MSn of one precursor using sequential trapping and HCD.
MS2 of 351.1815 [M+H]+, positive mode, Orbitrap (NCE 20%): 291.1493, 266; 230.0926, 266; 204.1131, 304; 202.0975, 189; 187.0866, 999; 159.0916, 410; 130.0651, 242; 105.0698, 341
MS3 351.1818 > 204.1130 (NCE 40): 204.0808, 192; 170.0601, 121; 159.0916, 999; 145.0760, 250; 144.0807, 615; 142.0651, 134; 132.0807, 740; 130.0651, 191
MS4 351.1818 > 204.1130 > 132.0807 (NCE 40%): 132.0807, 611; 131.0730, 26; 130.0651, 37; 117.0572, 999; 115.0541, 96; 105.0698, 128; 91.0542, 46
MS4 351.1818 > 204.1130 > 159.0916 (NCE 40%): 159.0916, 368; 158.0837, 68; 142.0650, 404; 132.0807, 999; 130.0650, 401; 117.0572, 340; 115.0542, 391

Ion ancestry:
C20H23N4O2+ -(C9H9NO)-> C11H14N3O+ -(C2H4N2O)-> C9H10N+
C20H23N4O2+ -(C9H9NO)-> C11H14N3O+ -(CH3NO)-> C10H11N2+
Formula: C20H22N4O2
Smiles: CC(NC(=O)C(Cc1c[nH]c2ccccc12)NC(N)=O)c1ccccc1
